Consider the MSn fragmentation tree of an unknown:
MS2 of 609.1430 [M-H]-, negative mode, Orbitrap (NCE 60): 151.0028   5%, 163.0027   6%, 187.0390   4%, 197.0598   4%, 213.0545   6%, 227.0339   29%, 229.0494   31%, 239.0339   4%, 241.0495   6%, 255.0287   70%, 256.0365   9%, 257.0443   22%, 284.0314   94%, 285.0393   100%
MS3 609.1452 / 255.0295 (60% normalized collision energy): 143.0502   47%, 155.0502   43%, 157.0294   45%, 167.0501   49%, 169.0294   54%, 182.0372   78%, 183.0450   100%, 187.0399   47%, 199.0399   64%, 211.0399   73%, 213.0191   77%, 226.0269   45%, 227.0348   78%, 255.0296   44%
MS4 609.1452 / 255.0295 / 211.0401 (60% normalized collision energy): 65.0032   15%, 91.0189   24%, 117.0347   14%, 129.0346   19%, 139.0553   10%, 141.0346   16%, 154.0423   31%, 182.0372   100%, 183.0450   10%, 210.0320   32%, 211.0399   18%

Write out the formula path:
C27H29O16-, minus C13H22O11 gives C14H7O5-, minus CO2 gives C13H7O3-
Proposed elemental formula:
C27H30O16
What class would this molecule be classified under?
Phenylpropanoids and polyketides > Flavonoids
NPClassifier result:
Shikimates and Phenylpropanoids; Flavonoids
Suggested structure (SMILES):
O=c1c(OC2OC(COC3OC(CO)C(O)C(O)C3O)C(O)C(O)C2O)c(-c2ccc(O)cc2)oc2cc(O)cc(O)c12
Any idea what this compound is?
Kaempferol 3-O-gentiobioside
Organism(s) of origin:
Senna alata, Tribulus terrestris, Meconopsis horridula, Meconopsis grandis, among others
